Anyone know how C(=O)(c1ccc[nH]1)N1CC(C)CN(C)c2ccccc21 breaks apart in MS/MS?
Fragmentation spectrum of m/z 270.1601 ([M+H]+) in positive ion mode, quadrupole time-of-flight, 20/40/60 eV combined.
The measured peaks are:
94.0291 213
119.0608 357
133.0765 45
135.0921 220
161.0711 53
162.1158 234
177.1393 999
Ion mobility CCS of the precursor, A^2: 159.9
